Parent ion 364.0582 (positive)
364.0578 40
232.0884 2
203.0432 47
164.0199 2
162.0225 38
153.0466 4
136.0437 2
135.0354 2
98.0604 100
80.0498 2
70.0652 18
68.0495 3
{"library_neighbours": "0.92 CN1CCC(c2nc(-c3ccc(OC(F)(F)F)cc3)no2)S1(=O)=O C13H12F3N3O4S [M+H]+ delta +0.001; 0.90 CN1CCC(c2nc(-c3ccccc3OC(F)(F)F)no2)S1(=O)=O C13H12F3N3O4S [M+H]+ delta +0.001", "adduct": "[M+H]+", "candidate_formulas": "C13H12F3N3O4S (+2.4 ppm), C11H23ClNO4PS2 (+4.0 ppm), C17H4F3N7 (+8.0 ppm), C19H10FN3O2S (+8.7 ppm); 137 CHNOPSFCl formulas within 10 ppm", "formula": "C13H12F3N3O4S", "smiles": "CN1CCC(c2nc(-c3cc(OC(F)F)ccc3F)no2)S1(=O)=O", "instrument": "Bruker timsTOF Pro 2", "collision_energy": "stepped 20/40/60 eV", "ccs": "174.5"}
